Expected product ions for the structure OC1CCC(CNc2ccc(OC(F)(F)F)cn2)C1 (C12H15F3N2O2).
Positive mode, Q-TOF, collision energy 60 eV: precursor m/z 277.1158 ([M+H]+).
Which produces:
Peak m/z|Abund|assignment
76.0190|0.307|
77.0392|0.135|
79.0552|0.306|
81.0708|0.165|C6H9+
82.0533|0.056|C4H6N2+
93.0451|0.044|C5H5N2+
96.0252|0.438|
162.0168|1.000|C6H3F3NO+
164.0329|0.163|C6H5F3NO+
179.0431|0.198|C6H6F3N2O+
180.0271|0.077|
191.0431|0.371|C7H6F3N2O+
